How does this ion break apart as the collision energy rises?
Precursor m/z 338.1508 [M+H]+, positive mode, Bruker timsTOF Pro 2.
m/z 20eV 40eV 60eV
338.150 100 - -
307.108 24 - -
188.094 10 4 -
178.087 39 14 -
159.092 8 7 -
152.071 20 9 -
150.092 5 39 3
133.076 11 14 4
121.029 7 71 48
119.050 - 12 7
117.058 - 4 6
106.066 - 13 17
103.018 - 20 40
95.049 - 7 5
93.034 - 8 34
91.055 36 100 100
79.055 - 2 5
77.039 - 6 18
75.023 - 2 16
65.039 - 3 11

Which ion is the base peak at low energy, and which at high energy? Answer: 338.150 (C19H20N3O3+) and 91.055 (C7H7+), respectively.
1. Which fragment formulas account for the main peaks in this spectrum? 307.108 C18H15N2O3+, 188.094 C11H12N2O+, 178.087 C10H12NO2+, 152.071 C8H10NO2+, 150.092 C9H12NO+, 133.076 C8H9N2+, 121.029 C7H5O2+, 119.050 C8H7O+
2. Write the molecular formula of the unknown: C19H19N3O3
3. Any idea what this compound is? 4-[1-(3-benzyl-1,2,4-oxadiazol-5-yl)ethoxy]-N-methylbenzamide
4. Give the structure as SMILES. n1oc(C(C)Oc2ccc(C(=O)NC)cc2)nc1Cc1ccccc1
